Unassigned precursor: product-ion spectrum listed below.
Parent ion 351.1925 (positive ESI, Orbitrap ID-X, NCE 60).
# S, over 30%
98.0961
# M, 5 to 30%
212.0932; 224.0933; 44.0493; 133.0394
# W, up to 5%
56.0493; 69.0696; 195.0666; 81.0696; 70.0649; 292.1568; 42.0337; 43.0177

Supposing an [M+H]+ ion, M works out to 351.1925 - 1.0073 = 350.1852 Da.
Of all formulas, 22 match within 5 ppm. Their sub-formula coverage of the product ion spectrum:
C15H27FN2O6 -0.3 ppm, 96%
C19H22N6O -0.8 ppm, 100%
C16H31FN2OS2 -2.7 ppm, 96%
Final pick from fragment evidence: C19H22N6O, at -0.8 ppm, RDBE 12.
Fragment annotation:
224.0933 C12H10N5+, loss of C7H13NO
212.0932 C11H10N5+, loss of C8H13NO
98.0961 C6H12N+, loss of C13H11N5O
56.0493 C3H6N+, loss of C16H17N5O
44.0493 C2H6N+, loss of C17H17N5O
Suggested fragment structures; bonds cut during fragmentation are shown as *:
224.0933 *CNc1ncnc2c1ncn2-c1ccccc1
212.0932 *Nc1ncnc2c1ncn2-c1ccccc1
98.0961 *CC1CCN(*)CC1
All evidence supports C19H22N6O with the connectivity c1nc(NCC2CCN(C(C)=O)CC2)c2ncn(-c3ccccc3)c2n1.
